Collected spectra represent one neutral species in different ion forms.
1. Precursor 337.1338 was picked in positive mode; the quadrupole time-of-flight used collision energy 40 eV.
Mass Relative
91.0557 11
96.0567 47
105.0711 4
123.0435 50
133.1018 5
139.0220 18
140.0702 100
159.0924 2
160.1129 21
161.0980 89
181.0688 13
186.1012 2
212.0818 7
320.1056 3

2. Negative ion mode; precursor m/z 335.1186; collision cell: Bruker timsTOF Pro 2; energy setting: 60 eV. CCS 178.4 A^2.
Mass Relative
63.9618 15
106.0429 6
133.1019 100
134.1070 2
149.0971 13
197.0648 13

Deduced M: 336.1265 from 337.1338 as [M+H]+; 336.1259 from 335.1186 as [M-H]-.
What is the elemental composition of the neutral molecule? C15H20N4O3S
Annotated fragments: from the [M-H]- precursor, 197.0648 C10H13O2S-; 133.1019 C10H13-; 63.9618 O2S-
Annotated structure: C(N)(=O)c1n[nH]c(C)c1NS(=O)(=O)c1ccc(CC(C)C)cc1
